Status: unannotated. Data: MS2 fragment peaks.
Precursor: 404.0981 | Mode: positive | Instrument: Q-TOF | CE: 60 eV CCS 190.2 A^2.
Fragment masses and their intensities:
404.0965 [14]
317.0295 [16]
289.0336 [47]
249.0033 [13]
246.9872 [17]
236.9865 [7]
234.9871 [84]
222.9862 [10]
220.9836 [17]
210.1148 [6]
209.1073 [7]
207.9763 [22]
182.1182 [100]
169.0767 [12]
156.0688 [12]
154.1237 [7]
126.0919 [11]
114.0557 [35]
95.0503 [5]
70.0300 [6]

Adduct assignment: [M+H]+
What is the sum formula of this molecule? C19H22BrN3O2
What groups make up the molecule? amide; aniline nitrogen; benzene ring; pyridine; piperidine; morpholine; aryl bromide
Structure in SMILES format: N1(C(=O)C2CCN(c3ccnc4ccc(Br)cc34)CC2)CCOCC1
Identified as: 6-bromo-4-[4-(morpholine-4-carbonyl)piperidin-1-yl]quinoline
